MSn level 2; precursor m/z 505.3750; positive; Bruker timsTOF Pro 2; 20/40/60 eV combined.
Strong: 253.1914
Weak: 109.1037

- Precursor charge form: [2M+H]+
- Provide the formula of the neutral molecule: C14H24N2O2
- The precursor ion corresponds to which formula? C28H49N4O4+
- List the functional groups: urea
- Top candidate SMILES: O=C(NC1CC1)NC1CCC2(CCOCC2)CC1
